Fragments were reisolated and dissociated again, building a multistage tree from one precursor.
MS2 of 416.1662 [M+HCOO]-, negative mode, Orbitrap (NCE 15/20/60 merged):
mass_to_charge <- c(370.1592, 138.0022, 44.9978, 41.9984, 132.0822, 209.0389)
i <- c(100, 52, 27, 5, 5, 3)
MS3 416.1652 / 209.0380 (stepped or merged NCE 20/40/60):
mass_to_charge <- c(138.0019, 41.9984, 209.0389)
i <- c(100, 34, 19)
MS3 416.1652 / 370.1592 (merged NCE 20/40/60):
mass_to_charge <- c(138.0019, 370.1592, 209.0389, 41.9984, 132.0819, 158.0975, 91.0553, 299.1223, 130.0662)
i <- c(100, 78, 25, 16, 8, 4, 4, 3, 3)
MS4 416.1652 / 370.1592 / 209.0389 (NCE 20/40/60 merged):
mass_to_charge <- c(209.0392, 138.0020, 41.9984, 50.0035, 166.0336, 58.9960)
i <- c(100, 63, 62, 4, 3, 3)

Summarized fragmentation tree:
C21H26N3O4S-, minus C12H17NO2 gives C9H9N2O2S-
C21H26N3O4S-, minus CH2O2 gives C20H24N3O2S-, minus C11H15N gives C9H9N2O2S-
Q: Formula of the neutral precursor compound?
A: C20H25N3O2S
Q: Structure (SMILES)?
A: CCNC(=O)c1cc(NC(=O)N2CCCC2c2cccc(C)c2)c(C)s1
